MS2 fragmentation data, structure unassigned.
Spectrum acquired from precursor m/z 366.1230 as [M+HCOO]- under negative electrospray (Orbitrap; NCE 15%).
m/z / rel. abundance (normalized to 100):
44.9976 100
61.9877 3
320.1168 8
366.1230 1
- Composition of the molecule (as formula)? C16H20ClN3O2
- What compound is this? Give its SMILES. CC(C)(C)NC(=O)C1CCN(c2nc3ccc(Cl)cc3o2)C1
